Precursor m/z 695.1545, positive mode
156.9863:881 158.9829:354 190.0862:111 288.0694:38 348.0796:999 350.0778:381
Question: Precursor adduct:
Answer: [2M+H]+
Question: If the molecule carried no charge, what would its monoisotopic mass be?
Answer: 347.0724
Question: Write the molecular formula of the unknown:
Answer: C18H15ClFNO3
Question: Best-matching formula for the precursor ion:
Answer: C36H31Cl2F2N2O6+
Question: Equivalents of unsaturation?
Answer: 11
Question: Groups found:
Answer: ester, amide, methoxy, benzene ring, aryl fluoride, aryl chloride
Question: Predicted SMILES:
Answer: COC(=O)C1CCN(C(=O)c2ccc(F)cc2Cl)c2ccccc21
Question: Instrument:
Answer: Bruker timsTOF Pro 2
Question: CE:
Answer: 40 eV
Question: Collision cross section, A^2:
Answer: 236.4
